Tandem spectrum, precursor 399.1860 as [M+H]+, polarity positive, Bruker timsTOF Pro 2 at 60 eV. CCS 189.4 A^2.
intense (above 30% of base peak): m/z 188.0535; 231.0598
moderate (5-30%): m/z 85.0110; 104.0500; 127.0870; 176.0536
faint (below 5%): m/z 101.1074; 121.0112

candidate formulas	C17H29ClF2N2O4 (+0.8 ppm), C21H26N4O2S (+2.7 ppm), C13H25ClF2N8O2 (+7.6 ppm), C16H35N2O3PS2 (-9.9 ppm); 106 CHNOPSFCl formulas within 10 ppm
formula	C21H26N4O2S
precursor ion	C21H27N4O2S+
fragments	231.0598 C12H11N2OS+, 188.0535 C11H10NS+, 176.0536 C10H10NS+
rdbe	11
smiles	Cc1nc(-c2ccccc2)sc1CNC(=O)N1CCCN(C(=O)C2CC2)CC1
